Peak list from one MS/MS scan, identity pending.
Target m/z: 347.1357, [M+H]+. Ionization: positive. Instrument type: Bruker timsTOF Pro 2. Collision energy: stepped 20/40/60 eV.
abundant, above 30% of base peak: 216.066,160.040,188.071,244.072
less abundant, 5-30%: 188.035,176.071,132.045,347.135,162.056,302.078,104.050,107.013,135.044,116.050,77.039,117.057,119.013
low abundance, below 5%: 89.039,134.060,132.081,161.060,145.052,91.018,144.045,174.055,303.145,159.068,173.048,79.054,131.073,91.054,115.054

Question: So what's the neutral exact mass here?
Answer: 346.1277
Question: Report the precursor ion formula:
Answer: C16H19N4O5+
Question: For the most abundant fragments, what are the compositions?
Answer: 302.078 C14H12N3O5+, 244.072 C12H10N3O3+, 135.044 C8H7O2+, 107.013 C6H3O2+, 77.039 C6H5+
Question: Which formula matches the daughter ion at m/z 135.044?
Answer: C8H7O2+
Question: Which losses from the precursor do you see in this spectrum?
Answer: C2H7N (dimethylamine or ethylamine) to 302.078
Question: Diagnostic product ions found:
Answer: 77.039 = phenyl
Question: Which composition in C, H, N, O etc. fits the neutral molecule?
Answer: C16H18N4O5
Question: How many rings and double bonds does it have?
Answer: 10
Question: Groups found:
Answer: ester; amide; benzene ring
Question: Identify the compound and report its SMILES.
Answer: Cc1c(C(=O)OCC(=O)N(C)C)nnn1-c1ccc2c(c1)OCCO2
